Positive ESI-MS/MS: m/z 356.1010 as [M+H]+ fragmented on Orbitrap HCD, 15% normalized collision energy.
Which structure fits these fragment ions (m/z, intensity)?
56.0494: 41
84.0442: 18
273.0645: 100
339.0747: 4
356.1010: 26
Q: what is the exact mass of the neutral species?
355.0944
Formula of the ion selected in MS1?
C16H14F4N3O2+
Give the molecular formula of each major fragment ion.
339.0747 C16H11F4N2O2+, 273.0645 C12H9F4N2O+, 84.0442 C4H6NO+, 56.0494 C3H6N+
Annotation, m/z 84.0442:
C4H6NO+
Formula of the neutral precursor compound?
C16H13F4N3O2
Enter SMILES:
NC1(C(=O)Nc2ccc(Oc3ccc(C(F)(F)F)cn3)c(F)c2)CC1
